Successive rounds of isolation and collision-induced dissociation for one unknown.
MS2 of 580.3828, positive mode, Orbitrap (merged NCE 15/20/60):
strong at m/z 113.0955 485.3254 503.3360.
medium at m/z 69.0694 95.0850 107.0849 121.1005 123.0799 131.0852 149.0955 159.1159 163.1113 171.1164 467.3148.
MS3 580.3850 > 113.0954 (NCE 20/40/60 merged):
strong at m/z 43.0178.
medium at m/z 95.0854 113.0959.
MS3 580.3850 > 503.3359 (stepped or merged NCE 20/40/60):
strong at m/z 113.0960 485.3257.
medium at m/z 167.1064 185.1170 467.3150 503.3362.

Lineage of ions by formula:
C32H54NO8+ -(C25H41NO7)-> C7H13O+
C32H54NO8+ -(C2H7NO2)-> C30H47O6+
ADDUCT	[M+NH4]+
FORMULA	C32H50O8
CLASS	Cucurbitacins
SMILES	CC(=O)OC(C)(C)CCC(=O)C(C)(O)C1C(O)CC2(C)C3CC=C4C(CC(O)C(O)C4(C)C)C3(C)C(=O)CC12C
NAME	Cucurbitacin IIa
